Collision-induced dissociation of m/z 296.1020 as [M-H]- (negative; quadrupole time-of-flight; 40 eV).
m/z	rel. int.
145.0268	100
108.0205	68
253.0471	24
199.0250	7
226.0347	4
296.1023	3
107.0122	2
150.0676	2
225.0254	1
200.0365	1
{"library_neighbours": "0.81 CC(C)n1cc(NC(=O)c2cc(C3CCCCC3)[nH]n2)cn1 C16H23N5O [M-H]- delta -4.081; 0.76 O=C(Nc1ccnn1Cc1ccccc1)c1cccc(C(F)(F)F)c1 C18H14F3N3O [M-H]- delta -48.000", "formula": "C14H14F3N3O", "fragments": "253.0471 C11H6F3N3O-; 145.0268 C7H4F3-; 108.0205 C4H2N3O-", "rdbe": "8", "smiles": "c1c(C(=O)Nc2cnn(C(C)C)c2)cccc1C(F)(F)F"}
